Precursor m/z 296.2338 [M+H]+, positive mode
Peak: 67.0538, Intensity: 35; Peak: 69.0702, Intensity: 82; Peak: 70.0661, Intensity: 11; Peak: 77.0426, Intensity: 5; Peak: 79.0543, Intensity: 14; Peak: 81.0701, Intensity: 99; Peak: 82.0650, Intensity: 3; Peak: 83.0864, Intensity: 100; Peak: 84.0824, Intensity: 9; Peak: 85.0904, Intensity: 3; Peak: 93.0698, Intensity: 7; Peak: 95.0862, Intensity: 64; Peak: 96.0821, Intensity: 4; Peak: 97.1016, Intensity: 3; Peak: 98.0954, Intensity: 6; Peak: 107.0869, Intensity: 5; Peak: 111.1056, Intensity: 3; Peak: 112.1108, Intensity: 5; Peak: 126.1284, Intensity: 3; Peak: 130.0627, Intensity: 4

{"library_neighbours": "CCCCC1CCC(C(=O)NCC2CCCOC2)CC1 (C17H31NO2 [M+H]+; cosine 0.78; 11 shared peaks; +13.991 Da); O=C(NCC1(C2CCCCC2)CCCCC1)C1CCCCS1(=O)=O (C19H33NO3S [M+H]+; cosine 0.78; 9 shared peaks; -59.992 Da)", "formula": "C16H29N3O2", "precursor_ion": "C16H30N3O2+", "smiles": "COC(C)c1noc(CNC2CC(C)CCC2C(C)C)n1", "name": "N-{[3-(1-methoxyethyl)-1,2,4-oxadiazol-5-yl]methyl}-5-methyl-2-(propan-2-yl)cyclohexan-1-amine", "instrument": "Bruker timsTOF Pro 2", "collision_energy": "60 eV", "ccs": "174.8"}
